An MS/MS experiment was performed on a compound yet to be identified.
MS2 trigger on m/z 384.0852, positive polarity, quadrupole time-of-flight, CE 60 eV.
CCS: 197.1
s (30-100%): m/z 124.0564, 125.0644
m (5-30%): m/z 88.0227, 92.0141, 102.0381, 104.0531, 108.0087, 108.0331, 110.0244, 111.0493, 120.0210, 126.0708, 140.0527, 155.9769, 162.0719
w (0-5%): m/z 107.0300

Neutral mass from [M+H]+: 384.0852 - 1.0073 = 383.0779 Da.
Of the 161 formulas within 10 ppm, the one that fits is C16H18FN3O3S2 (+1.5 ppm, RDBE 9).
Peak-by-peak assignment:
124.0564 C7H7FN+, loss of C9H12N2O3S2
107.0300 C7H4F+, loss of C9H15N3O3S2
104.0531 C4H10NS+, loss of C12H9FN2O3S
102.0381 C4H8NS+, loss of C12H11FN2O3S
88.0227 C3H6NS+, loss of C13H13FN2O3S
Fragment-to-structure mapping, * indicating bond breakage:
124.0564 *Nc1cc(F)ccc1C
107.0300 *c1cc(F)ccc1C
104.0531 *N1CCSCC1
102.0381 *N1CCSCC1
Output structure Cc1ccc(F)cc1NC(=O)c1cc(S(=O)(=O)N2CCSCC2)c[nH]1, formula C16H18FN3O3S2.
